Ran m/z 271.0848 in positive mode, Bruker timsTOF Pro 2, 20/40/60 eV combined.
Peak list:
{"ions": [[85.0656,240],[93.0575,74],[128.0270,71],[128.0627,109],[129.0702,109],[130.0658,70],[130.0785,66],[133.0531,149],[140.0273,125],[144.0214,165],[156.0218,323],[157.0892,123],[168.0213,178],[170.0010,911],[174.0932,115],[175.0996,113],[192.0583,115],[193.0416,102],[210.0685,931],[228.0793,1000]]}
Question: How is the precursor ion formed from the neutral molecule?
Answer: [M+H]+
Question: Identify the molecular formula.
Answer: C12H15ClN2O3
Question: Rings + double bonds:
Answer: 6
Question: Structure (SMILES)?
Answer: NC(=O)Nc1cc(Cl)ccc1OCC1CCOC1
